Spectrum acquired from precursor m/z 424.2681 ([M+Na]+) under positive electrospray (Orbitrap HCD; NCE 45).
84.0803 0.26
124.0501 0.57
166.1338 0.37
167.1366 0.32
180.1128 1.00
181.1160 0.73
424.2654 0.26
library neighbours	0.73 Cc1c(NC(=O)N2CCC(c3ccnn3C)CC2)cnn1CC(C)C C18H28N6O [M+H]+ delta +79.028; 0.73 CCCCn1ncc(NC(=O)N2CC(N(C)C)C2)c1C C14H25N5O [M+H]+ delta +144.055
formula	C22H35N5O2
precursor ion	C22H35N5NaO2+
fragments	84.0803 C5H10N+
diagnostic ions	84.0803 = tetrahydropyridinium (piperidine type)
smiles	Cc1cc(CN(CC(C)C)C(=O)C2CCN(C)C(=O)C2)nc(N2CCCCC2)n1
